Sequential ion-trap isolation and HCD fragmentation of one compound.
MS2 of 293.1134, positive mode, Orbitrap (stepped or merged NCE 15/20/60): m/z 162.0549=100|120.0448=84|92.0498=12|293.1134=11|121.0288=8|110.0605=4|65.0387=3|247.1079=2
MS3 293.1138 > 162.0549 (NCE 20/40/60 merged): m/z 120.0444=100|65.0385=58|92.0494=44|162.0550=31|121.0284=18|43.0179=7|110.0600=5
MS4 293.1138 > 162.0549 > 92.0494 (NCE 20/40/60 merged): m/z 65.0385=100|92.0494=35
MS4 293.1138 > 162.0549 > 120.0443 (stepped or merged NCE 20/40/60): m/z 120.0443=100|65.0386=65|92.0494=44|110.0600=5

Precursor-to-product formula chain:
C14H17N2O5+ -(C5H9NO3)-> C9H8NO2+ -(C3H2O2)-> C6H6N+
C14H17N2O5+ -(C5H9NO3)-> C9H8NO2+ -(C2H2O)-> C7H6NO+
The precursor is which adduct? [M+H]+. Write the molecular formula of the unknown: C14H16N2O5. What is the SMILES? CC(=O)Nc1ccc(C(=O)N2CCOC(C(=O)O)C2)cc1.
